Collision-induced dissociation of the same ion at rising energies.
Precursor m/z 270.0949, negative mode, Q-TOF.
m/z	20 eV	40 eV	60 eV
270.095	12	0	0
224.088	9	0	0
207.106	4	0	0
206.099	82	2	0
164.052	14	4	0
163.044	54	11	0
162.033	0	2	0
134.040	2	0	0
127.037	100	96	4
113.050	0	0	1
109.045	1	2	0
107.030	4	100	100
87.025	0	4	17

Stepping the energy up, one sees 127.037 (C7H5F2-) lose its lead to 107.030 (C7H4F-).
What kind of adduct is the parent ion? [M-H]-. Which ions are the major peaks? 206.099 C12H13FNO-; 164.052 C9H7FNO-; 163.044 C9H6FNO-; 127.037 C7H5F2-; 107.030 C7H4F-; 87.025 C7H3-. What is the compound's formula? C13H15F2NO3. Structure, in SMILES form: CCCN(CC(=O)O)C(=O)c1cc(F)c(C)cc1F.
